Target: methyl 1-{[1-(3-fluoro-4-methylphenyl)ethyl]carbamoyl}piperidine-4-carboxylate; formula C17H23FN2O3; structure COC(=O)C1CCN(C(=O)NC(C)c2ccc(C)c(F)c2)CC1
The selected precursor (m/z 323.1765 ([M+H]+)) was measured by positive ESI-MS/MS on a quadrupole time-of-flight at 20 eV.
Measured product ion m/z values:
144.1026 (Intensität 100), 170.0820 (Intensität 25), 137.0768 (Intensität 18), 187.1086 (Intensität 15), 112.0761 (Intensität 10), 323.1776 (Intensität 10), 142.0868 (Intensität 7)
CCS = 178.3
